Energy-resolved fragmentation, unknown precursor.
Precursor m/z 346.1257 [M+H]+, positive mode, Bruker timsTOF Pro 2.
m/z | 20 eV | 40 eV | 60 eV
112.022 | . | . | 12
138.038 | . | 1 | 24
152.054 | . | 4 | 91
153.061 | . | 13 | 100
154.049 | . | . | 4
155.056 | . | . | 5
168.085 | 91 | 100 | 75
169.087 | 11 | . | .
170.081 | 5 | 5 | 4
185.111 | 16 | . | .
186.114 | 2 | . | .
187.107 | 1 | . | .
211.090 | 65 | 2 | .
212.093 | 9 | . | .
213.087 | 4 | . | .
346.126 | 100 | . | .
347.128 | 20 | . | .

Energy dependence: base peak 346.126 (C14H24N3O3S2+) at low CE -> 153.061 (C8H11NS+) at high CE.
{"fragments": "211.090 C10H15N2OS+, 185.111 C9H17N2S+, 168.085 C9H14NS+, 153.061 C8H11NS+, 152.054 C8H10NS+, 138.038 C7H8NS+, 112.022 C5H6NS+", "formula": "C14H23N3O3S2", "smiles": "CC(NC(=O)NC1CCS(=O)(=O)C1)c1nc(C(C)(C)C)cs1"}
